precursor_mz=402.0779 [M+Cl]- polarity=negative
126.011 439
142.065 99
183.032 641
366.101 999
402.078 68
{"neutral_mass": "367.1088", "formula": "C20H18ClN3O2", "fragments": "366.101 C20H17ClN3O2-, 183.032 C8H8ClN2O-, 126.011 C6H5ClN-", "smiles": "c1cc2ccccc2nc1CCC(=O)NCC(=O)Nc1ccc(Cl)cc1", "instrument": "Orbitrap ID-X", "collision_energy": "merged NCE 15/20/60"}
